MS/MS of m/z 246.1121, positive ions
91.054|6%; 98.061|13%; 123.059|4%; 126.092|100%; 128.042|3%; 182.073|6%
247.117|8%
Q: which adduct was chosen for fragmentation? [M+H-NH3]+
Elemental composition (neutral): C14H18N2O3
What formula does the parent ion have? C14H16NO3+
Peak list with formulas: 126.092 C7H12NO+; 98.061 C5H8NO+; 91.054 C7H7+
Functional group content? amide; benzene ring
Q: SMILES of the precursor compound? CN(C(=O)CCOc1ccc(C(N)=O)cc1)C1CC1
MS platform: Bruker timsTOF Pro 2
Collision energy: 20/40/60 eV combined
Collision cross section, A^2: 155.6
